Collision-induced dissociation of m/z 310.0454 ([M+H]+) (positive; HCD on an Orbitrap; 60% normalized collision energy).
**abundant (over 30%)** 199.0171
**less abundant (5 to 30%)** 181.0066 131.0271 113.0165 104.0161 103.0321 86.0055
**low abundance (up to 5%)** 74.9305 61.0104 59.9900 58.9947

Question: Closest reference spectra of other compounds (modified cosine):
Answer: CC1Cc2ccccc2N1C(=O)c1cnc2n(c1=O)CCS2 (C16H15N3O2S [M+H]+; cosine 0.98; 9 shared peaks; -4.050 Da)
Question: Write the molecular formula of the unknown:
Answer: C13H9F2N3O2S
Question: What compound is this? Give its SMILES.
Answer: O=C(Nc1c(F)cccc1F)c1cnc2n(c1=O)CCS2
